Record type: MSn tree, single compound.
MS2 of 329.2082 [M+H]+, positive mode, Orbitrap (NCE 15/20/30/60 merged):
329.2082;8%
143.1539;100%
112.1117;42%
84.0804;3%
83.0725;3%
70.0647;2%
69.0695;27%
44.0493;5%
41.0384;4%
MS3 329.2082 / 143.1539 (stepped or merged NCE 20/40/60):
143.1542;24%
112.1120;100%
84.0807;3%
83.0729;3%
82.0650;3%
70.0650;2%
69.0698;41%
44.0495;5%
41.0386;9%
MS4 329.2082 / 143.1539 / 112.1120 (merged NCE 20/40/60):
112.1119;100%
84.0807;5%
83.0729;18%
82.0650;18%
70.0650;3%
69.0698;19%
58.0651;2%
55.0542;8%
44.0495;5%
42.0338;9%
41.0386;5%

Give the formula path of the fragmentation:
C17H25N6O+, minus C9H6N4O gives C8H19N2+, minus CH5N gives C7H14N+
Best-fit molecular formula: C17H24N6O
Compound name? 1-(1,3-dimethylpiperidin-4-yl)-1-methyl-3-(2-phenyl-2H-1,2,3-triazol-4-yl)urea
Resolved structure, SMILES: CC1CN(C)CCC1N(C)C(=O)Nc1cnn(-c2ccccc2)n1
